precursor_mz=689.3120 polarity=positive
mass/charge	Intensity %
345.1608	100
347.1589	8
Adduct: [2M+H]+
Formula: C15H20N8S
Instrument: Bruker timsTOF Pro 2
Collision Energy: stepped 20/40/60 eV
Ccs: 253.5
